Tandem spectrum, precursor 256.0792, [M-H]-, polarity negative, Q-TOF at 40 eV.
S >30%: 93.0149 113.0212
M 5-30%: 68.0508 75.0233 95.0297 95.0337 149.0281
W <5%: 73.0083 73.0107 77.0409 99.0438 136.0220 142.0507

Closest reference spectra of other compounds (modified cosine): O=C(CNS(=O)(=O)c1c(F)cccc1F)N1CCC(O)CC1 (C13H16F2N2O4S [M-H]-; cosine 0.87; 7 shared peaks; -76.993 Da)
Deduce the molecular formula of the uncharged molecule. C12H13F2NO3
Which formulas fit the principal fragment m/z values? 113.0212 C6H3F2-; 95.0297 C6H4F-; 93.0149 C6H2F-
What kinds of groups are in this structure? carboxylic acid; amide; benzene ring; aryl fluoride
Predicted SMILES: CC(C)C(NC(=O)c1c(F)cccc1F)C(=O)O
